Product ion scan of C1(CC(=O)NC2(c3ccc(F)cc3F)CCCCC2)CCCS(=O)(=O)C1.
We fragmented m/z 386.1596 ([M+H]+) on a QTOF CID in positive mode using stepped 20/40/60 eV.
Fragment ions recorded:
Ion m/z|height|Ion
81.0708|54|C6H9+
127.0361|1000|C7H5F2+
147.0481|207|C6H11O2S+
153.0516|44|C9H7F2+
175.0430|512|C7H11O3S+
192.0696|379|C7H14NO3S+
195.0988|374|C12H13F2+
386.1600|28|C19H26F2NO3S+
